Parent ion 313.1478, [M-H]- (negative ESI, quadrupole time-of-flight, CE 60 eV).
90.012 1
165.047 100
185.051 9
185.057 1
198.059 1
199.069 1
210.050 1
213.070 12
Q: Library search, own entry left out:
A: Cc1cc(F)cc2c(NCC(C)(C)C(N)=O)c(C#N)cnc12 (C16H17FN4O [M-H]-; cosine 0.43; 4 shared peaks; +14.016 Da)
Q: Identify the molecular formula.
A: C17H19FN4O
Q: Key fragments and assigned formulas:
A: 185.051 C11H6FN2-
Q: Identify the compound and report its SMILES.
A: Cc1cc(F)cc2c(N(C)CC(=O)NC(C)C)c(C#N)cnc12
